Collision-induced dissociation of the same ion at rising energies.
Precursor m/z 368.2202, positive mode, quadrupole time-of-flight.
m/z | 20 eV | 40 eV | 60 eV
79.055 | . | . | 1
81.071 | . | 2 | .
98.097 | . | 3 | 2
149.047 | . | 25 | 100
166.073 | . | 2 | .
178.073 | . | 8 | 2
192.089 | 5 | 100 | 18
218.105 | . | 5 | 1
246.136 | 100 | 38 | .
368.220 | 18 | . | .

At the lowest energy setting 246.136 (C12H16N5O+) is the base peak; at the highest, 149.047 (C6H5N4O+) is.
Adduct: [M+H]+
Fragments: 246.136 C12H16N5O+; 192.089 C8H10N5O+; 149.047 C6H5N4O+
Formula: C19H25N7O
Smiles: O=c1[nH]c(N2CCCC(N(C)Cc3ccccn3)CC2)nc2c1cnn2C
Name: 1-methyl-6-(4-{methyl[(pyridin-2-yl)methyl]amino}azepan-1-yl)-1H,4H,5H-pyrazolo[3,4-d]pyrimidin-4-one
